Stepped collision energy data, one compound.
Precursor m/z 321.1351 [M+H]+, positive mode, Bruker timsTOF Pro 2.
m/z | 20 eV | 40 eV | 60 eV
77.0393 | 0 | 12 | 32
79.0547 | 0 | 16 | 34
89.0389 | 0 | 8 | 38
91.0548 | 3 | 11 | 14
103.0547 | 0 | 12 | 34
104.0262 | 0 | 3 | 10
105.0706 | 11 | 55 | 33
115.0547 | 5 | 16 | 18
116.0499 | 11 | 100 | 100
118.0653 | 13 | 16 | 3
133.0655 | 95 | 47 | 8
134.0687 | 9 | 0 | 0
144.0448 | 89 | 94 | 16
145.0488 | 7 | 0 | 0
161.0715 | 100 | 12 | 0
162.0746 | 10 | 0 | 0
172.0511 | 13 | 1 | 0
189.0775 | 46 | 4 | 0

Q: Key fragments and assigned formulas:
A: 189.0775 C9H9N4O+; 172.0511 C9H6N3O+; 144.0448 C9H6NO+; 133.0655 C9H9O+; 118.0653 C8H8N+; 116.0499 C8H6N+; 115.0547 C9H7+; 105.0706 C8H9+
Q: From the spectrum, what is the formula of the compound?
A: C18H16N4O2
Q: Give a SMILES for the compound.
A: O=C(NC1c2ccccc2CC1O)c1ccccc1-n1ccnn1
